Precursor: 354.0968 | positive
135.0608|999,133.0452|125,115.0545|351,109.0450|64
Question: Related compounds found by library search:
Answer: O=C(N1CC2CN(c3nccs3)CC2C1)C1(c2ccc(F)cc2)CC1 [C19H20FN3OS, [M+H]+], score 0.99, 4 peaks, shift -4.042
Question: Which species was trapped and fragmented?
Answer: [M+H-H2O]+
Question: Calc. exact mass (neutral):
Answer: 371.0991
Question: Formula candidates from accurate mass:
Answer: C15H13F4N5O2 (-1.2 ppm), C20H18FNO3S (+2.5 ppm), C17H23Cl2N3S (+3.0 ppm); 61 CHNOPSFCl formulas within 5 ppm
Question: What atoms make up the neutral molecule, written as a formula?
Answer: C20H18FNO3S
Question: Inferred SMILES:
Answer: O=C(NCC(O)c1ccc(-c2ccco2)s1)C1(c2ccc(F)cc2)CC1
Question: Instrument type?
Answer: Orbitrap ID-X
Question: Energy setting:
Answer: 60% (normalized)
